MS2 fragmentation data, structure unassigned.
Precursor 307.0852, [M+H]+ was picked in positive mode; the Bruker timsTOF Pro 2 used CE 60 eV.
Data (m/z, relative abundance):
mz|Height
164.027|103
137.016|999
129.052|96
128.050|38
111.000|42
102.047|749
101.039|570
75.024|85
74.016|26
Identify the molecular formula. C15H15ClN2O3. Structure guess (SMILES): O=C(O)C1CCCN1Cc1coc(-c2cccc(Cl)c2)n1.
